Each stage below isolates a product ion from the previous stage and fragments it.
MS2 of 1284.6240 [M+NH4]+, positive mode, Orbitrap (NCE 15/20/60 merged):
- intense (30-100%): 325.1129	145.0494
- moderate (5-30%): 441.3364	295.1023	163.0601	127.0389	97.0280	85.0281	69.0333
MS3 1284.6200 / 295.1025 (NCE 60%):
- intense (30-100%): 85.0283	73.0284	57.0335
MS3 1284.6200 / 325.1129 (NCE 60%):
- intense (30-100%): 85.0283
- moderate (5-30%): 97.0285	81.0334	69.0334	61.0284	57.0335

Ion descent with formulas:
C59H98NO29+, minus C48H79NO20 gives C11H19O9+
C59H98NO29+, minus C47H77NO19 gives C12H21O10+
FORMULA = C59H94O29
CLASS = Prenol lipids / Terpene glycosides
NP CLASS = Terpenoids > Triterpenoids
SMILES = C1(OC2OCC(O)C(O)C2O)CCC2(C)C(CCC3(C)C2CC=C2C4CC(C)(C)CCC4(C(=O)OC4OC(COC5OC(CO)C(O)C(O)C5OC5OC(CO)C(O)C(O)C5O)C(O)C(OC5OC(CO)C(O)C(O)C5O)C4O)CCC23C)C1(C)C(=O)O
